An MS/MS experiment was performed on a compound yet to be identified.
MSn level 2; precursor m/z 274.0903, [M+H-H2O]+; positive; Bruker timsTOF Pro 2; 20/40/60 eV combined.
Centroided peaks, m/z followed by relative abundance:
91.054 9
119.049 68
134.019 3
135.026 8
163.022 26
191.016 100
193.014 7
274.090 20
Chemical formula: C15H17NO3S
Structure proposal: Cc1ccc(-c2ccc(C(=O)NCC3(CO)CC3)s2)o1
Known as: N-{[1-(hydroxymethyl)cyclopropyl]methyl}-5-(5-methylfuran-2-yl)thiophene-2-carboxamide
